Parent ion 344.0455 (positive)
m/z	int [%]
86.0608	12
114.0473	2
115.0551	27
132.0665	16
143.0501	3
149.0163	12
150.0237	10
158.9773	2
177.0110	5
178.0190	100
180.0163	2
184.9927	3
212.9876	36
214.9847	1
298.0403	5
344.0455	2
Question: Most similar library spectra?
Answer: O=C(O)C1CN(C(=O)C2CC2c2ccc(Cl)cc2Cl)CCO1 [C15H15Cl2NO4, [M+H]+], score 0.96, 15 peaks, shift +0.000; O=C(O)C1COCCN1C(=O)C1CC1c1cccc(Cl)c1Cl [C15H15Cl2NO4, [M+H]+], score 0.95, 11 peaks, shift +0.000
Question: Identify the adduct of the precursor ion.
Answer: [M+H]+
Question: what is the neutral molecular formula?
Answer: C15H15Cl2NO4
Question: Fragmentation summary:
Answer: 298.0403 C14H14Cl2NO2+; 212.9876 C10H7Cl2O+; 177.0110 C10H6ClO+; 150.0237 C9H7Cl+; 149.0163 C9H6Cl+; 132.0665 C5H10NO3+; 115.0551 C9H7+; 86.0608 C4H8NO+
Question: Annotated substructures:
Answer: carboxylic acid; amide; benzene ring; morpholine; aryl chloride
Question: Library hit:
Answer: 4-[2-(3,4-dichlorophenyl)cyclopropanecarbonyl]morpholine-3-carboxylic acid
Question: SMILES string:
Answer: O=C(O)C1COCCN1C(=O)C1CC1c1ccc(Cl)c(Cl)c1
Question: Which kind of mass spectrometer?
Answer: Bruker timsTOF Pro 2
Question: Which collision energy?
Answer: 20/40/60 eV combined
Question: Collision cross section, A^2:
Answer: 179.4
